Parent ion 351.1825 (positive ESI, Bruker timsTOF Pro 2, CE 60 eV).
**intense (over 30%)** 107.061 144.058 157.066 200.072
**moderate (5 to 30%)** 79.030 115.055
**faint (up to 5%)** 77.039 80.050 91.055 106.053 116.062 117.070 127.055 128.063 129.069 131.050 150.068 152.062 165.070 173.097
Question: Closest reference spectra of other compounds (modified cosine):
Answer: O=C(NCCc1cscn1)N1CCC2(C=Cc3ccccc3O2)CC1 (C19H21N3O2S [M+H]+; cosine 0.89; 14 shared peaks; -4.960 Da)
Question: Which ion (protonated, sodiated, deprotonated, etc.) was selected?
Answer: [M+H]+
Question: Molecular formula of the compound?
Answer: C20H22N4O2
Question: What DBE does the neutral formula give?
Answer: 12
Question: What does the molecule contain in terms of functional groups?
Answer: urea, benzene ring, piperidine
Question: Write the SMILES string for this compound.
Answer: C(=O)(NCCc1cnccn1)N1CCC2(C=Cc3ccccc3O2)CC1
